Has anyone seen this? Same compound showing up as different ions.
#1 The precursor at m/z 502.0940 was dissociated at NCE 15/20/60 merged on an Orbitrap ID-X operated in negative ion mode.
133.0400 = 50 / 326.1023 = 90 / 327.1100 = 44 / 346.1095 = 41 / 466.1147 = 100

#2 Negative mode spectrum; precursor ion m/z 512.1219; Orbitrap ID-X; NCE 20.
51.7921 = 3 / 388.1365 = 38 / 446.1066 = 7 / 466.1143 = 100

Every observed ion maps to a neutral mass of 467.1246 from 502.0940 as [M+Cl]-, 467.1237 from 512.1219 as [M+HCOO]-.
Formula	C20H20F3N5O3S
Fragments	from the [M+Cl]- precursor, 466.1147 C20H19F3N5O3S-
Smiles	CN(c1cccc(CNc2nc(Nc3ccc(O)cc3)ncc2C(F)(F)F)c1)S(C)(=O)=O
